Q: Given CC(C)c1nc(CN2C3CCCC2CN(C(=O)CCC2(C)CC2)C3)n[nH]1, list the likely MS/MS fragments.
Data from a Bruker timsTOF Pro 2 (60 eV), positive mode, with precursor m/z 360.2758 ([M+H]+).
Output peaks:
strong (>30%): 97.076 110.097 139.124
medium (5-30%): 84.081 91.054 93.070 94.065 96.081 98.097 108.081 122.097 124.087
Collision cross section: 199.1
